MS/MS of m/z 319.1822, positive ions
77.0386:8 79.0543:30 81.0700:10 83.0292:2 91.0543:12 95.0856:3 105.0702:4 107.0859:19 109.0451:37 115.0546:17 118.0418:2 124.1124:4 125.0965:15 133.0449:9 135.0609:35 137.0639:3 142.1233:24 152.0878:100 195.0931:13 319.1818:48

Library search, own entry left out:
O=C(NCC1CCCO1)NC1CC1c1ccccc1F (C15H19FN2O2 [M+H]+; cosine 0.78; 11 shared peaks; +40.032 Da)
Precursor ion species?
[M+H]+
Formula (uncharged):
C18H23FN2O2
Assign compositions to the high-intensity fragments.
152.0878 C9H11FN+, 142.1233 C8H16NO+, 135.0609 C9H8F+, 125.0965 C8H13O+, 115.0546 C9H7+, 109.0451 C7H6F+, 107.0859 C8H11+, 79.0543 C6H7+
Count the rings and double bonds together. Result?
8
Enter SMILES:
O=C(NC1CC1c1cccc(F)c1)NC1CCCC2OCCC12
Which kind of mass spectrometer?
Bruker timsTOF Pro 2
Collision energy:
20/40/60 eV combined
Collision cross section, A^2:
176.3
